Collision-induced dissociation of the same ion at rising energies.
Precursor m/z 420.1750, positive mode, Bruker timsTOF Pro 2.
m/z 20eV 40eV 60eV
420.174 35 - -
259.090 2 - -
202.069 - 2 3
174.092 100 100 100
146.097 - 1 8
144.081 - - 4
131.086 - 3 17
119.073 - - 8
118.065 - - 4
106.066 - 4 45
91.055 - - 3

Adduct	[M+H]+
Fragments	174.092 C11H12NO+; 131.086 C10H11+; 106.066 C7H8N+
Formula	C24H25N3O2S
Name	2-[2-(2,4-dimethylphenyl)-1,3-thiazol-4-yl]-N-{[4-(2-oxopyrrolidin-1-yl)phenyl]methyl}acetamide
Smiles	Cc1ccc(-c2nc(CC(=O)NCc3ccc(N4CCCC4=O)cc3)cs2)c(C)c1
